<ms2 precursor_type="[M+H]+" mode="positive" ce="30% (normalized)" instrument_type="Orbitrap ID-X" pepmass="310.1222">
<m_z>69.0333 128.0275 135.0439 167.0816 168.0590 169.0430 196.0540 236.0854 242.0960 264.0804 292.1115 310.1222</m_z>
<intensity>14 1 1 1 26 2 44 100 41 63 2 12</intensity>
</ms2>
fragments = 264.0804 C12H14N3O2S+, 236.0854 C11H14N3OS+, 196.0540 C8H10N3OS+
formula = C14H19N3O3S
rdbe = 7
groups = ester; amide; thioether
smiles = CCOC(=O)C(CC)Sc1ccc(NC(=O)C2CC2)nn1
